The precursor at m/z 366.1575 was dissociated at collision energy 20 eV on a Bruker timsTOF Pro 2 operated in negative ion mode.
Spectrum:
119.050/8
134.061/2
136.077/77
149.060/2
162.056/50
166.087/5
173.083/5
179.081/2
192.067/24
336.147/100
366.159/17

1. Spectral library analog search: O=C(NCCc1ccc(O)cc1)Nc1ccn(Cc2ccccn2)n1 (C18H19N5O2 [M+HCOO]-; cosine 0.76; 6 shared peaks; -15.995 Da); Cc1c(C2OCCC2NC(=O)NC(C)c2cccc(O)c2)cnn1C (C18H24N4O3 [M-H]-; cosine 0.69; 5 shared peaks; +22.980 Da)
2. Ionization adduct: [M-H]-
3. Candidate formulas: C19H21N5O3 (+0.9 ppm), C18H25NO7 (+4.6 ppm), C11H26ClN9OS (-5.9 ppm), C19H21F4N3 (-6.5 ppm), C15H25N7S2 (+9.5 ppm); 57 CHNOPSFCl formulas within 10 ppm
4. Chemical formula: C19H21N5O3
5. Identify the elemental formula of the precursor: C19H20N5O3-
6. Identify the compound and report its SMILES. CC(CO)(NC(=O)Nc1ccn(Cc2ccccn2)n1)c1cccc(O)c1
